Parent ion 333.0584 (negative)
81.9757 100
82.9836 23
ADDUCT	[M-H]-
FORMULA	C12H18N2O5S2
FRAGMENTS	82.9836 C3HNS-; 81.9757 C3NS-
INSTRUMENT	Orbitrap ID-X
COLLISION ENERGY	NCE 60
